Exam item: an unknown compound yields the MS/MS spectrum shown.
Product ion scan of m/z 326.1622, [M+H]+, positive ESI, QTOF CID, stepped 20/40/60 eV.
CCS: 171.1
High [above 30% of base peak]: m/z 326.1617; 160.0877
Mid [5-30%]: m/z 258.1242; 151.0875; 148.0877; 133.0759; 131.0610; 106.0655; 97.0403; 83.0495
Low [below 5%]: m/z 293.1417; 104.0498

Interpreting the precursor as [M+H]+ gives M = 326.1622 - 1.0073, i.e. 325.1549 Da.
Mass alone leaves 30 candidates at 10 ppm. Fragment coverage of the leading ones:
C14H20FN5O3 -0.3 ppm, 95%
C15H24N3O3P -1.9 ppm, 95%
C17H19N5O2 +3.2 ppm, 100%
The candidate C17H19N5O2 wins on explained fragment intensity; error +3.2 ppm, RDBE 11.
Interpreting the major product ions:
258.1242 C14H16N3O2+, loss of C3H4N2
160.0877 C9H10N3+, loss of C8H10N2O2
151.0875 C8H11N2O+, loss of C9H9N3O
148.0877 C8H10N3+, loss of C9H10N2O2
133.0759 C8H9N2+, loss of C9H11N3O2
131.0610 C8H7N2+, loss of C9H13N3O2
106.0655 C7H8N+, loss of C10H12N4O2
97.0403 C4H5N2O+, loss of C13H15N3O
83.0495 C5H7O+, loss of C12H13N5O
Fragment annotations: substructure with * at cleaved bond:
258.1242 *CC1CCOC1c1nc(-c2ncccc2CC)no1
151.0875 *C1OCCC1Cn1ccnc1
106.0655 *c1ncccc1CC
83.0495 *CC1CCOC1*
Annotation: c1(-c2noc(C3OCCC3Cn3ccnc3)n2)ncccc1CC, C17H19N5O2
Isomeric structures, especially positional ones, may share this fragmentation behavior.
